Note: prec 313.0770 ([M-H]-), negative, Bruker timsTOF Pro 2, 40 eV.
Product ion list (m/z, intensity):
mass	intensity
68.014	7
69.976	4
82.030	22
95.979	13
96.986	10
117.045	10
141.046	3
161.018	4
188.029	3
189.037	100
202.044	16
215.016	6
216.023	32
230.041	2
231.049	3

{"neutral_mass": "314.0837", "formula": "C15H14N4O2S", "smiles": "CSc1cnn(-c2ccccc2)c1NC(=O)Cc1ccon1"}
